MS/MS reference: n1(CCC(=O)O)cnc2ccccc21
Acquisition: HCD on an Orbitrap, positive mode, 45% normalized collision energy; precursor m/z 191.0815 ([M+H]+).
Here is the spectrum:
43.018(3) C2H3O+
45.033(8) C2H5O+
55.018(3) C3H3O+
73.028(14) C3H5O2+
92.049(6)
118.053(3) C7H6N2+
119.060(100) C7H7N2+
131.060(37) C8H7N2+
132.068(2) C8H8N2+
145.076(9) C9H9N2+
191.082(19) C10H11N2O2+
